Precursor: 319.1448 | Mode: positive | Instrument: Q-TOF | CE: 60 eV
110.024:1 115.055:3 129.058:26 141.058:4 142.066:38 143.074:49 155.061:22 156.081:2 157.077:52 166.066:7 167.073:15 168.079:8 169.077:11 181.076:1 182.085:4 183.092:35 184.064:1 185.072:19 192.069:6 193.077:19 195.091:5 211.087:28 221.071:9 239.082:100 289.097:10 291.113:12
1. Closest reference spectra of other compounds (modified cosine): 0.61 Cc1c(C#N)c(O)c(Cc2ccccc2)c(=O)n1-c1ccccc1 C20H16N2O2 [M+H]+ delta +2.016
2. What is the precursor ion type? [M+H]+
3. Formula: C20H18N2O2
4. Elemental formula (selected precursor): C20H19N2O2+
5. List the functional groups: imide; benzene ring; pyridine
6. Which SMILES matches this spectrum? O=C1C2C3C=CC(CC3)C2C(=O)N1Cc1ccc2ncccc2c1
